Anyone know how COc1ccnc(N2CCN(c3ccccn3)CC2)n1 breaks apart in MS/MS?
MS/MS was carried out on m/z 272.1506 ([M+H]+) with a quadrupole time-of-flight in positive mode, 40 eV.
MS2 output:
[
78.034   26 (C5H4N+)
83.060   10 (C4H7N2+)
95.061   19 (C5H7N2+)
109.040   18 (C5H5N2O+)
121.076   100 (C7H9N2+)
124.087   11 (C6H10N3+)
147.092   12 (C9H11N2+)
152.082   79 (C7H10N3O+)
]
Collision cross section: 163.1
